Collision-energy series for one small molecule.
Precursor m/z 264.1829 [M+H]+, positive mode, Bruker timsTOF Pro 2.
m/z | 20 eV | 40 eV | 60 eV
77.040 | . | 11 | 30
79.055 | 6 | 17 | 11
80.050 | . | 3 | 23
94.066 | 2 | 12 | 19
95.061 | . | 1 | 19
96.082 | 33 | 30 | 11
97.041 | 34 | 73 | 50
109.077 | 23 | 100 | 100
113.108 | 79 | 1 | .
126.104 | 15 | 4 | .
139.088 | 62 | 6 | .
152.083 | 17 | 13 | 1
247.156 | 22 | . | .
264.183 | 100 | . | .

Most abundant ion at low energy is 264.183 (C13H22N5O+); at high energy it is 109.077 (C6H9N2+).
fragments: 247.156 C13H19N4O+, 152.083 C7H10N3O+, 139.088 C7H11N2O+, 126.104 C6H12N3+, 113.108 C6H13N2+, 109.077 C6H9N2+, 97.041 C4H5N2O+, 96.082 C6H10N+
formula: C13H21N5O
smiles: Cn1nccc1CCNC(=O)N1CC2CCC2(N)C1
name: rac-(1R,5S)-1-amino-N-[2-(1-methyl-1H-pyrazol-5-yl)ethyl]-3-azabicyclo[3.2.0]heptane-3-carboxamide
